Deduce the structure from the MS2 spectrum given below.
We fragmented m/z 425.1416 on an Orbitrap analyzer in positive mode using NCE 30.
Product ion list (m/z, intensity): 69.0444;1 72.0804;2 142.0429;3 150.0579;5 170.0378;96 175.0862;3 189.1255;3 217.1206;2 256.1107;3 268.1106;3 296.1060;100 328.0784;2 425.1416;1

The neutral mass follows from [M+H]+ as 425.1416 - 1.0073 = 424.1343 Da.
For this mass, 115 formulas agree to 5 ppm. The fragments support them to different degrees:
C12H16F4N10O3 +0.1 ppm, 100%
C11H25N10O2PS2 +0.5 ppm, 100%
C17H24N6O3S2 -1.9 ppm, 100%
The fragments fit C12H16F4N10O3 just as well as C17H24N6O3S2, but the true formula is C17H24N6O3S2 (-1.9 ppm, RDBE 9).
Product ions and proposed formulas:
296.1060 C13H18N3O3S+, loss of C4H7N3S
256.1107 C11H18N3O2S+, loss of C6H7N3OS
189.1255 C11H15N3+, loss of C6H10N3O3S2
170.0378 C6H8N3OS+, loss of C11H17N3O2S
150.0579 C5H12NO2S+, loss of C12H13N5OS
142.0429 C5H8N3S+, loss of C12H17N3O3S
Which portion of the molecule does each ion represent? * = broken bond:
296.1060 *CC(=O)Nc1ccccc1N1CCN(S(C)(=O)=O)CC1
256.1107 *Nc1ccccc1N1CCN(S(C)(=O)=O)CC1
170.0378 *C(=O)CSc1nnc(C)n1C
150.0579 *CCN(CC*)S(C)(=O)=O
Taken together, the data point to Cc1nnc(SCC(=O)Nc2ccccc2N2CCN(S(C)(=O)=O)CC2)n1C (C17H24N6O3S2).
